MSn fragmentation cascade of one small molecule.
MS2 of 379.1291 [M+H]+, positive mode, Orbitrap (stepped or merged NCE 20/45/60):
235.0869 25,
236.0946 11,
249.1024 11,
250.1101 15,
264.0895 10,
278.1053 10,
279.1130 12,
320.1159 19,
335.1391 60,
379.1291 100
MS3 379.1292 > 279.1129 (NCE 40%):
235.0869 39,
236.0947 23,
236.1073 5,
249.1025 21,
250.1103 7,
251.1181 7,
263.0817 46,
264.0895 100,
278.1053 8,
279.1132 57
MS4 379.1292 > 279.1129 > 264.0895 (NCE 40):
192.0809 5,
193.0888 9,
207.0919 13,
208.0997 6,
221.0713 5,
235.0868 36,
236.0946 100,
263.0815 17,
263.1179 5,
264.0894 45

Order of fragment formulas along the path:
C21H19N2O5+ -(C4H4O3)-> C17H15N2O2+ -(CH3)-> C16H12N2O2+
So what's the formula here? C21H18N2O5. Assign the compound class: Alkaloids and derivatives / Camptothecins. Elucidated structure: CCC1(O)C(=O)OCc2c1cc1n(c2=O)Cc2cc3c(OC)cccc3nc2-1. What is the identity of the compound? 9-Methoxycamptothecin. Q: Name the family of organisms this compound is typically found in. Icacinaceae.
